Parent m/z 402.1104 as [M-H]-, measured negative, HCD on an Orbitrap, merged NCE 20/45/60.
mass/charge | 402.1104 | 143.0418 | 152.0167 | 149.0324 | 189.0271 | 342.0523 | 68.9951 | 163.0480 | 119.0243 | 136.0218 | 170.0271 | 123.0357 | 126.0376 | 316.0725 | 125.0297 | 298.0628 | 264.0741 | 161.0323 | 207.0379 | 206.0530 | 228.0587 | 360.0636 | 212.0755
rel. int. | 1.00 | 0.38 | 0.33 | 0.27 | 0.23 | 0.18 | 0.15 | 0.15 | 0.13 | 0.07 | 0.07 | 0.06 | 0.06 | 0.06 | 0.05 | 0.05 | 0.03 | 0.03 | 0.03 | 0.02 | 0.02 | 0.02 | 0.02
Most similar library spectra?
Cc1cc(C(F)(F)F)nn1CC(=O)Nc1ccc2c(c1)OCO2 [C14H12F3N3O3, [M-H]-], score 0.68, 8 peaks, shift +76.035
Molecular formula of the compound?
C17H20F3N3O3S
Give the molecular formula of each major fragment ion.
298.0628 C13H11F3N3S-; 123.0357 C6H4FN2-; 68.9951 CF3-
Elucidated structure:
Cc1sc(NC(=O)Cn2nc(C(F)(F)F)cc2C)c(C(=O)OC(C)C)c1C
